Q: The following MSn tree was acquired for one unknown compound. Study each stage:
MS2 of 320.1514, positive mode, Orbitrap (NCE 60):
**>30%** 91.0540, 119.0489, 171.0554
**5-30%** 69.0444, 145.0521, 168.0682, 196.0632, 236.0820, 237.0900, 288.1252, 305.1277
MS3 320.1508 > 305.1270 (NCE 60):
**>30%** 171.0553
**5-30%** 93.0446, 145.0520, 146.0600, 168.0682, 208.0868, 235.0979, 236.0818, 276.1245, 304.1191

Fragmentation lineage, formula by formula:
C18H18N5O+ -(CH3)-> C17H15N5O+
adduct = [M+H]+
formula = C18H17N5O
smiles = COc1ccccc1-c1c(C)nn2c(-n3ccnc3)cc(C)nc12
name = 7-(1H-imidazol-1-yl)-3-(2-methoxyphenyl)-2,5-dimethylpyrazolo[1,5-a]pyrimidine
